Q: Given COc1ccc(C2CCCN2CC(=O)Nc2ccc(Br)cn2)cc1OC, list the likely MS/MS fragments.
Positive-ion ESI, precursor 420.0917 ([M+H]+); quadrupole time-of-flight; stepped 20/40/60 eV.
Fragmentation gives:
91.0543 56
117.0704 44
121.0651 98
129.0707 64
144.0574 65
145.0653 155
151.0757 537
155.9448 48
159.0809 97
160.0884 491
161.0601 73
172.9708 219
176.0840 128
184.9713 200
191.1069 999
208.1334 61
212.9662 659
220.1333 302
282.0237 77
420.0917 705
